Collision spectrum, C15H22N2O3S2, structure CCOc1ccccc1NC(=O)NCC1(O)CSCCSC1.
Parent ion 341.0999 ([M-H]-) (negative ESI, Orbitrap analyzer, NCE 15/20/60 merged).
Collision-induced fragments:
"mz","intensity","assignment"
"41.9980","31","CNO-"
"58.9955","8","C2H3S-"
"107.0370","6","C6H5NO-"
"108.0448","12","C6H6NO-"
"160.0249","3","C6H10NS2-"
"204.0147","100","C7H10NO2S2-"
"341.0988","3","C15H21N2O3S2-"
